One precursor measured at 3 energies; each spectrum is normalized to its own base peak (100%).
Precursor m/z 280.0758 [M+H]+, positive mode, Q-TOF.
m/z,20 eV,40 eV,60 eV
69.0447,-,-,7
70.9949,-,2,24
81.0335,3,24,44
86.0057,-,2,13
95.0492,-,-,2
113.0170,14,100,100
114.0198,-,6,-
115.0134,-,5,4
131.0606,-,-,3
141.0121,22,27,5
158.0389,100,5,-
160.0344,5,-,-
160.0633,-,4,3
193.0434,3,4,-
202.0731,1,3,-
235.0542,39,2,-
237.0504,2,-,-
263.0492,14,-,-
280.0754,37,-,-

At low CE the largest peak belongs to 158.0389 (C5H8N3OS+); by high CE, 113.0170 (C4H5N2S+) is largest.
1. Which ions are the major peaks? 263.0492 C12H11N2O3S+, 235.0542 C11H11N2O2S+, 158.0389 C5H8N3OS+, 141.0121 C5H5N2OS+, 113.0170 C4H5N2S+, 86.0057 C3H4NS+, 81.0335 C5H5O+
2. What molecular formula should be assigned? C12H13N3O3S
3. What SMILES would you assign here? NC(=O)Cc1csc(NC(=O)CCc2ccco2)n1
4. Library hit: N-[4-(carbamoylmethyl)-1,3-thiazol-2-yl]-3-(furan-2-yl)propanamide
